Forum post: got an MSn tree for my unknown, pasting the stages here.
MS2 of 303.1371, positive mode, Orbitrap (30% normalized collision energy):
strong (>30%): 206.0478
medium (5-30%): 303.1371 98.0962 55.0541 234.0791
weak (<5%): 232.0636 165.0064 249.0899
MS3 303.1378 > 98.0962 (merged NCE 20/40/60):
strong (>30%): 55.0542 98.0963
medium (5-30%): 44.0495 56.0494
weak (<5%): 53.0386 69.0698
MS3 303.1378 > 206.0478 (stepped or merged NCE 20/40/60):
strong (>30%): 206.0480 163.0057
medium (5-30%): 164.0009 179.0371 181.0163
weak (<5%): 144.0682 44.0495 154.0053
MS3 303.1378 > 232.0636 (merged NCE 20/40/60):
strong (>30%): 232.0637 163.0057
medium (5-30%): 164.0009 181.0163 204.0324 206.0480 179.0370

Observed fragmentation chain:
C16H20ClN4+ -(C10H8ClN3)-> C6H12N+
C16H20ClN4+ -(C6H11N)-> C10H9ClN3+
C16H20ClN4+ -(C4H9N)-> C12H11ClN3+
How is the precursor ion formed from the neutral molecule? [M+H]+. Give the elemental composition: C16H19ClN4. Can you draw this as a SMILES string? Clc1ccc2nc(N3CCN(C4CCC4)CC3)cnc2c1.
